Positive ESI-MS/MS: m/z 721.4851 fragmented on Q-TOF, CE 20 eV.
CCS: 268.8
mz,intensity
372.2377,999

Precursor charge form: [2M+Na]+
Write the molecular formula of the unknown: C18H31N5O2
Which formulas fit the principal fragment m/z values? 372.2377 C18H31N5NaO2+
